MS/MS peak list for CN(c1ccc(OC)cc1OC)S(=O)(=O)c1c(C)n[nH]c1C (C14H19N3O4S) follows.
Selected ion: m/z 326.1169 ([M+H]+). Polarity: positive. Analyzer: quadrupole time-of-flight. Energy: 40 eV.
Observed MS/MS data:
• 96.069 | 5 [C5H8N2+]
• 97.077 | 13 [C5H9N2+]
• 107.074 | 3 [C7H9N+]
• 108.045 | 3
• 123.069 | 8 [C7H9NO+]
• 124.076 | 5 [C7H10NO+]
• 133.053 | 6 [C8H7NO+]
• 136.040 | 15
• 138.093 | 3 [C8H12NO+]
• 150.056 | 30 [C8H8NO2+]
• 151.064 | 100 [C8H9NO2+]
• 152.071 | 50 [C8H10NO2+]
• 161.039 | 16
• 166.087 | 16 [C9H12NO2+]
• 167.094 | 12 [C9H13NO2+]
